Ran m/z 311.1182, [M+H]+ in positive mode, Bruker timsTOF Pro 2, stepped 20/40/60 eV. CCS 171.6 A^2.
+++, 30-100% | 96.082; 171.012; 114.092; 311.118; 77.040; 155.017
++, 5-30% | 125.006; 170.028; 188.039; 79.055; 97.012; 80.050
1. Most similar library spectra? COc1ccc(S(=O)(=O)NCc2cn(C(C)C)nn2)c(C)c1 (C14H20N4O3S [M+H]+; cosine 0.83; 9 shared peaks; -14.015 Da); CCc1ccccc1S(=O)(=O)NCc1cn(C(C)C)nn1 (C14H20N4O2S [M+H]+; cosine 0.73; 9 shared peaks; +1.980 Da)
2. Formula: C13H18N4O3S
3. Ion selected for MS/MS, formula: C13H19N4O3S+
4. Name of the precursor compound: 2-methoxy-N-[(1-propyl-1H-1,2,3-triazol-4-yl)methyl]benzene-1-sulfonamide
5. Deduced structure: CCCn1cc(CNS(=O)(=O)c2ccccc2OC)nn1
